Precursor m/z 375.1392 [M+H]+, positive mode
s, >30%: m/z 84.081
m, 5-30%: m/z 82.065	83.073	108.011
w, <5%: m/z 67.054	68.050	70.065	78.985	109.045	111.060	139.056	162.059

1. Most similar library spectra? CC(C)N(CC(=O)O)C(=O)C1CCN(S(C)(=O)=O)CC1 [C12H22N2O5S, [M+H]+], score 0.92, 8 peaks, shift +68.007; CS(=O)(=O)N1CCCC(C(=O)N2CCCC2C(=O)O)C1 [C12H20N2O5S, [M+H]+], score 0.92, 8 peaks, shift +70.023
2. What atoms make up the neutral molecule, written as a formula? C16H23FN2O5S
3. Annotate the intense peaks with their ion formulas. 108.011 C2H6NO2S+, 84.081 C5H10N+, 83.073 C5H9N+, 82.065 C5H8N+, 68.050 C4H6N+
4. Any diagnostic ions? 84.081 = tetrahydropyridinium (piperidine type)
5. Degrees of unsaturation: 6
6. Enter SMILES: CS(=O)(=O)N1CCC(N(CCOc2ccc(F)cc2)CC(=O)O)CC1
7. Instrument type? Bruker timsTOF Pro 2
8. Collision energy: 60 eV
9. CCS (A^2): 187.2
